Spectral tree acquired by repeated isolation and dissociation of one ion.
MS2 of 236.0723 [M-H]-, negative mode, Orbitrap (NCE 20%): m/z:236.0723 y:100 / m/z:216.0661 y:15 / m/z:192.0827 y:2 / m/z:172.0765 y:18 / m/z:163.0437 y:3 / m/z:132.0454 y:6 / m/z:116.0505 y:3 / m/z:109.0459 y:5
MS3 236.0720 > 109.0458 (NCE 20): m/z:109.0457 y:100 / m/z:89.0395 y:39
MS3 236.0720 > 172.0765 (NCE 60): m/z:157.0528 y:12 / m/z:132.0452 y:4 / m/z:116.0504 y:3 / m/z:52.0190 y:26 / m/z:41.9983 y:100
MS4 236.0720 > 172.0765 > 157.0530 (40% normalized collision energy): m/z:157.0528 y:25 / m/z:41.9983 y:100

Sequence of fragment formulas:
C12H11FNO3- -(C5H5NO3)-> C7H6F-
C12H11FNO3- -(CHFO2)-> C11H10NO- -(CH3)-> C10H7NO-
- Composition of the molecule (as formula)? C12H12FNO3
- Can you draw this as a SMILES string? Cc1ccc(F)c(C(=O)NC2(C(=O)O)CC2)c1
